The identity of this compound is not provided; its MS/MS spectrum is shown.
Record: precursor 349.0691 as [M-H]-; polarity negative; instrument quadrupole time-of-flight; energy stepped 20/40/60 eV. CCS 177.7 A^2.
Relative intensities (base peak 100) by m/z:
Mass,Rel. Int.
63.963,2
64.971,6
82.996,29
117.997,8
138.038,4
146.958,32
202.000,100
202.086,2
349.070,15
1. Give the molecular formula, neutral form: C16H18N2O3S2
2. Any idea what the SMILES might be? Cc1cccc(NC(=O)c2sccc2S(=O)(=O)NC2CC2)c1C
